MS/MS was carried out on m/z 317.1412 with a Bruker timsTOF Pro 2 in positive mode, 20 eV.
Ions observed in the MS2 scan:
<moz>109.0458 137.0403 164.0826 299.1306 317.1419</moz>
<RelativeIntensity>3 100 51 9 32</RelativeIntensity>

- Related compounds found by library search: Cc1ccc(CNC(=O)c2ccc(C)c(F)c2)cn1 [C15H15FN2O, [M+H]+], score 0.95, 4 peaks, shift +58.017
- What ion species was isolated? [M+H]+
- MolecularFormula: C16H17FN4O2
- Label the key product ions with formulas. 299.1306 C16H16FN4O+; 137.0403 C8H6FO+
- Neutral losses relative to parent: H2O (water) to 299.1306
- Report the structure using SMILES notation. Cc1cc(C(=O)NC2CCN(c3cnn(C)c3)C2=O)ccc1F
